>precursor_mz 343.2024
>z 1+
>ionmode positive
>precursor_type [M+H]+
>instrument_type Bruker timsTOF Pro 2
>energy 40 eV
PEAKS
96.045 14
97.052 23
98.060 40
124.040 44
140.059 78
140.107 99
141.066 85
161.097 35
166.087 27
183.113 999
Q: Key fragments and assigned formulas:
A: 183.113 C9H15N2O2+, 141.066 C6H9N2O2+, 140.107 C8H14NO+
Q: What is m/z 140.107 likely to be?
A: C8H14NO+
Q: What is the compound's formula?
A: C20H26N2O3
Q: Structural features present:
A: amide; benzene ring
Q: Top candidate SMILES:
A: Cc1nc(CC(C)C)oc1C(=O)NC1CC(C)(C)Oc2ccccc21
